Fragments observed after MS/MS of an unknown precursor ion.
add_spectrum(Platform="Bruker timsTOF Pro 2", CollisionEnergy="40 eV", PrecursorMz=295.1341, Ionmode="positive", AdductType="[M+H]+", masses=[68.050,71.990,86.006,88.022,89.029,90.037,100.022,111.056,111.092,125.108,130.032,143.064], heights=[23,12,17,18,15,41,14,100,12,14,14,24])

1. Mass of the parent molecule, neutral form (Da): 294.1263
2. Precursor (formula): C12H19N6OS+
3. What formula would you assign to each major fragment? 143.064 C6H11N2S+; 125.108 C7H13N2+; 111.056 C5H7N2O+; 90.037 C3H8NS+; 89.029 C3H7NS+; 88.022 C3H6NS+; 86.006 C3H4NS+; 68.050 C4H6N+
4. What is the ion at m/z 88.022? C3H6NS+
5. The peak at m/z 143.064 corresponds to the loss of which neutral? C6H8N4O
6. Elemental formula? C12H18N6OS
7. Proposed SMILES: CCN(CC(C)C#N)C(=O)CSc1nnnn1C1CC1
